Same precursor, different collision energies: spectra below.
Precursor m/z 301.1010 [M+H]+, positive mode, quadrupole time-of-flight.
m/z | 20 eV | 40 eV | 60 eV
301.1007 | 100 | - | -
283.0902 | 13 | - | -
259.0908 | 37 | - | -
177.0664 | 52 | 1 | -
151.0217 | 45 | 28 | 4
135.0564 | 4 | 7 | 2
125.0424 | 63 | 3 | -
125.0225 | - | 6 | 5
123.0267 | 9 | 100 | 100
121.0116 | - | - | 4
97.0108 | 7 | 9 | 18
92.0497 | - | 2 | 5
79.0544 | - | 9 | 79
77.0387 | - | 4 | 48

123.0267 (C7H7S+) becomes the base peak at high energy, while 301.1007 (C16H17N2O2S+) holds that role at low energy.
1. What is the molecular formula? C16H16N2O2S
2. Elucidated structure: C1CC1c1ccsc1C(=O)Nc1cccc(NC(C)=O)c1
